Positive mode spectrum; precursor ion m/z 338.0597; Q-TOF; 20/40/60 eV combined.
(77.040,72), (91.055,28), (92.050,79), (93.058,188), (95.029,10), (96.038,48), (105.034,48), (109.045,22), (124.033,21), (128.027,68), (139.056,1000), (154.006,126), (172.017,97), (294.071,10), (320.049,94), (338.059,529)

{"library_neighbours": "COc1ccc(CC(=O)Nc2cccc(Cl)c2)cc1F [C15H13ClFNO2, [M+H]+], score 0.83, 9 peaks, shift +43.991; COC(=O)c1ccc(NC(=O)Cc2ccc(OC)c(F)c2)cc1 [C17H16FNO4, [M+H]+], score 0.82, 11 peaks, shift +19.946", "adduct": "[M+H]+", "formula": "C16H13ClFNO4", "smiles": "COc1ccc(CC(=O)Nc2ccc(C(=O)O)c(Cl)c2)cc1F"}
